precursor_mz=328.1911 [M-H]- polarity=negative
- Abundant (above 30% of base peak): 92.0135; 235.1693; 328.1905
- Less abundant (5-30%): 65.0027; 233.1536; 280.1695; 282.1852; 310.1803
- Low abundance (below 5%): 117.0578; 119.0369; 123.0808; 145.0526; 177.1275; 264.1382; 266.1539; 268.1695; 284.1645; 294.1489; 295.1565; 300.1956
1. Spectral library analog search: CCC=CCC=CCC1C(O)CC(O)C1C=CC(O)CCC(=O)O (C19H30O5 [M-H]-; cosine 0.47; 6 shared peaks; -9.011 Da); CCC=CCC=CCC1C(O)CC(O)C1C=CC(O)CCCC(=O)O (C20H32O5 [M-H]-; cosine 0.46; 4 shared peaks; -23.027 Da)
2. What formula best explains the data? C20H27NO3
3. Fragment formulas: 282.1852 C19H24NO-; 235.1693 C15H23O2-; 233.1536 C15H21O2-; 92.0135 C5H2NO-; 65.0027 C4HO-
4. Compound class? Lipids and lipid-like molecules > Steroids and steroid derivatives > Estrane steroids
5. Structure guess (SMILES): CC12CCC3C(CCC45OC4C(O)=C(C#N)CC35C)C1CCC2O
6. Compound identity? Trilostane
7. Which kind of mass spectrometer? Orbitrap ID-X
8. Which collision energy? NCE 45%
